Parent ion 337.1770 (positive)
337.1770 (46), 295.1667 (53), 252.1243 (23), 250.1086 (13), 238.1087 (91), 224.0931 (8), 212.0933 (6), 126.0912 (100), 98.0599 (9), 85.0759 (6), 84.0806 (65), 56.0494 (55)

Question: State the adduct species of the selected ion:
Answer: [M+H]+
Question: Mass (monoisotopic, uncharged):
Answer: 336.1699
Question: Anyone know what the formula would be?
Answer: C18H20N6O
Question: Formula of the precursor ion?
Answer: C18H21N6O+
Question: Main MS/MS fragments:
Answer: 295.1667 C16H19N6+; 252.1243 C14H14N5+; 250.1086 C14H12N5+; 238.1087 C13H12N5+; 126.0912 C7H12NO+; 98.0599 C5H8NO+; 84.0806 C5H10N+; 56.0494 C3H6N+
Question: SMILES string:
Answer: CC(=O)N1CCCN(c2cc(-c3ccccc3)nc3ncnn23)CC1
Question: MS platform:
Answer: Orbitrap ID-X
Question: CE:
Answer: 45% (normalized)
